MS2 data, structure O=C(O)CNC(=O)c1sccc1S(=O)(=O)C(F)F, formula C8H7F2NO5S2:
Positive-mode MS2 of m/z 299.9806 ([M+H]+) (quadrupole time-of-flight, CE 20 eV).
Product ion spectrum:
174.953 (23), 176.948 (23, C5H2FO2S2+), 224.949 (100, C6H3F2O3S2+), 253.976 (27, C7H6F2NO3S2+), 281.971 (4, C8H6F2NO4S2+)
